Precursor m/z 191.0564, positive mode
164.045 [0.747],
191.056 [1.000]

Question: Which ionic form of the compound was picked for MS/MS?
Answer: [M+H]+
Question: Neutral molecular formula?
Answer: C8H6N4O2
Question: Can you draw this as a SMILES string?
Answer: O=C(O)c1ccnc(-n2cncn2)c1
Question: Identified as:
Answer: 2-(1H-1,2,4-triazol-1-yl)pyridine-4-carboxylic acid
Question: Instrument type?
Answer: Orbitrap ID-X
Question: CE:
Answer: NCE 20%
